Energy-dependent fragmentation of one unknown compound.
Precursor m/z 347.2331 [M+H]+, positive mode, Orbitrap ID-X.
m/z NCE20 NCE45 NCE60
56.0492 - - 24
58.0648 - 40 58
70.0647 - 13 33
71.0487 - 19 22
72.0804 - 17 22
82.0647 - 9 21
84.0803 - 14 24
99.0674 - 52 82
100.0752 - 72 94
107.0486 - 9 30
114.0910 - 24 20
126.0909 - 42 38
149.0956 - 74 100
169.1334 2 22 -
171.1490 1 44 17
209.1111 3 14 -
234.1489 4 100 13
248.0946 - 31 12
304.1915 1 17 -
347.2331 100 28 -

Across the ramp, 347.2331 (C20H31N2O3+) is the base peak at the low end and 149.0956 (C10H13O+) at the high end.
Fragments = 304.1915 C18H26NO3+, 234.1489 C14H20NO2+, 171.1490 C9H19N2O+, 169.1334 C9H17N2O+, 149.0956 C10H13O+, 126.0909 C7H12NO+, 114.0910 C6H12NO+, 107.0486 C7H7O+
Formula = C20H30N2O3
Smiles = CC(C)c1ccc(OCC(=O)N2CCCN(C3CCOC3)CC2)cc1
